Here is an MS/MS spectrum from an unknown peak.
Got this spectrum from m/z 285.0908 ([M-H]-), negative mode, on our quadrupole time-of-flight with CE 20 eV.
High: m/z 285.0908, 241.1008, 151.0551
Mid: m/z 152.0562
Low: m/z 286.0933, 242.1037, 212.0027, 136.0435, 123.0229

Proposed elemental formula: C12H18N2O4S
Molecular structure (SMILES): CCN(CC)S(=O)(=O)NCc1ccc(C(=O)O)cc1
What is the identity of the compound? 4-{[(diethylsulfamoyl)amino]methyl}benzoic acid
